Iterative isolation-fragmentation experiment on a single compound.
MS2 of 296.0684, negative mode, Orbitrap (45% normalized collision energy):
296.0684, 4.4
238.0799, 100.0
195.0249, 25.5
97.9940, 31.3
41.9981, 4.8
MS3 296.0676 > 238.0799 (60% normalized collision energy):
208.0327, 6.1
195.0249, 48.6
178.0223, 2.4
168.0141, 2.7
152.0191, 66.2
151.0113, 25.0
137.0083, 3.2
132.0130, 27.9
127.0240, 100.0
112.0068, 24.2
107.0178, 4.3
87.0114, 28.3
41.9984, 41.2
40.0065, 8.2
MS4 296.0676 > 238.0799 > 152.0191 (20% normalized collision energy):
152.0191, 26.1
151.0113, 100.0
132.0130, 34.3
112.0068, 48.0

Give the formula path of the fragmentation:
C13H12F2N3OS- -(C2H2S)-> C11H10F2N3O- -(C4H8NO)-> C7H2F2N2-
Q: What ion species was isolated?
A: [M-H]-
Q: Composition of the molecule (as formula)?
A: C13H13F2N3OS
Q: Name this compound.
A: 3,5-difluoro-4-(propylamino)-N-(1,3-thiazol-2-yl)benzamide
Q: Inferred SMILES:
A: CCCNc1c(F)cc(C(=O)Nc2nccs2)cc1F
